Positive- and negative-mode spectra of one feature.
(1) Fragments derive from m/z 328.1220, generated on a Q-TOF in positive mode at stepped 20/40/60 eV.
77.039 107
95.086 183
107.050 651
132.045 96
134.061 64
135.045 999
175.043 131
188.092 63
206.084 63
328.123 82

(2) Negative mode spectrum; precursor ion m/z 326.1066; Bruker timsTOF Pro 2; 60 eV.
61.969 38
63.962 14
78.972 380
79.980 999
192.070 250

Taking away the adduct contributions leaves 327.1147 from 328.1220 as [M+H]+, 327.1139 from 326.1066 as [M-H]-.
FORMULA	C15H21NO5S
FRAGMENTS	from the [M-H]- precursor, 192.070 C7H14NO3S-, 79.980 H2NO2S-, 78.972 HNO2S-, 61.969 NOS-
NAME	4-{[2-(oxan-4-yl)ethanesulfonamido]methyl}benzoic acid
SMILES	O=C(O)c1ccc(CNS(=O)(=O)CCC2CCOCC2)cc1
